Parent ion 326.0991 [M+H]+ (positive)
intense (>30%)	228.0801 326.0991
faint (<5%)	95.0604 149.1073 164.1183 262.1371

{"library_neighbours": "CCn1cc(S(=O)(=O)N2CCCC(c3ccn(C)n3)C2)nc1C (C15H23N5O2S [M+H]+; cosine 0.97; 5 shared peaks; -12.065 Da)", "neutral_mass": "325.0919", "formula": "C14H19N3O2S2", "groups": "sulfonamide, piperidine, thiophene, pyrazole", "smiles": "Cc1ccc(S(=O)(=O)N2CCCC(c3ccn(C)n3)C2)s1", "instrument": "Orbitrap ID-X", "collision_energy": "NCE 20"}
